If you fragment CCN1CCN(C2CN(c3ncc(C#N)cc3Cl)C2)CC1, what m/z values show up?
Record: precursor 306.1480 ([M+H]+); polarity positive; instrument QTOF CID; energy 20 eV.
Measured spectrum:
> 30 %:
127.124 [C7H15N2+], 306.149 [C15H21ClN5+]
5–30 %:
84.082 [C5H10N+], 111.092 [C6H11N2+], 125.108 [C7H13N2+], 151.124 [C9H15N2+], 153.140 [C9H17N2+], 192.033 [C9H7ClN3+], 270.172 [C15H20N5+]
≤ 5 %:
109.077 [C6H9N2+], 113.107 [C6H13N2+], 115.124 [C6H15N2+], 149.109, 194.049 [C9H9ClN3+]
